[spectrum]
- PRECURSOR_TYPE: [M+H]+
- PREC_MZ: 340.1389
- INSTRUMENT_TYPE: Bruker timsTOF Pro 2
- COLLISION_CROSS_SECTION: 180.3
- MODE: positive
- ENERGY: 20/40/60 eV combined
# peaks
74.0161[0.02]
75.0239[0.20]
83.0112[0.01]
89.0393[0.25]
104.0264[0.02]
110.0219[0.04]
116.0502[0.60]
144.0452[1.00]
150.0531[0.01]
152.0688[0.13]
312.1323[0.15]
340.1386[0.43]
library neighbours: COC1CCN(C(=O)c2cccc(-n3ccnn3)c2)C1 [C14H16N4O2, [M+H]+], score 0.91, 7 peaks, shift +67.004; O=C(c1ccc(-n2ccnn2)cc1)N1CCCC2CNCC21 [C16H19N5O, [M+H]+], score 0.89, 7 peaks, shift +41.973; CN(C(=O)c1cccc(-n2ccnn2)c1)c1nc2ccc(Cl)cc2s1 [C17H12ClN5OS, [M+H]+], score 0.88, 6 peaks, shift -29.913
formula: C15H16F3N5O
fragments: 152.0688 C6H9F3N+, 144.0452 C9H6NO+, 110.0219 C3H3F3N+
smiles: O=C(NC1CCN(CC(F)(F)F)C1)c1cccc(-n2ccnn2)c1
